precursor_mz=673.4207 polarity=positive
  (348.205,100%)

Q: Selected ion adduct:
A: [2M+Na]+
Q: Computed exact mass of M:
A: 325.2154
Q: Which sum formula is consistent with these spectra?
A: C20H27N3O
Q: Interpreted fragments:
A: 348.205 C20H27N3NaO+
Q: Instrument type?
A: Bruker timsTOF Pro 2
Q: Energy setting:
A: 40 eV
Q: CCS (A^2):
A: 265.0
